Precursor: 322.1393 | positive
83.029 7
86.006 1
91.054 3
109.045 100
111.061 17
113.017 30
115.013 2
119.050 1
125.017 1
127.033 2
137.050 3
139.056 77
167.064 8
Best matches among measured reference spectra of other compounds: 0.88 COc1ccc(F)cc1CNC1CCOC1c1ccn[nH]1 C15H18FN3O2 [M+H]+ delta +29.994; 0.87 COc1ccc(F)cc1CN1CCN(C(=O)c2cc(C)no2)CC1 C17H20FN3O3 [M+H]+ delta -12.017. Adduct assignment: [M+H]+. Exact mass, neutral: 321.1311. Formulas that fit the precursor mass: C16H20FN3OS (+2.8 ppm), C13H18F3N3O3 (+6.2 ppm), C13H24NO6P (-6.5 ppm), C13H24FN3OS2 (-7.7 ppm); 42 CHNOPSFCl formulas within 10 ppm. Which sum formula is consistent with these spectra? C16H20FN3OS. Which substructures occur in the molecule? methoxy; secondary amine; benzene ring; piperidine; thiazole; aryl fluoride. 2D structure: COc1ccc(F)cc1CNC1CCN(c2nccs2)CC1. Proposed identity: N-[(5-fluoro-2-methoxyphenyl)methyl]-1-(1,3-thiazol-2-yl)piperidin-4-amine. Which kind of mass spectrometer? Bruker timsTOF Pro 2. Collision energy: 40 eV. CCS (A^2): 170.0.
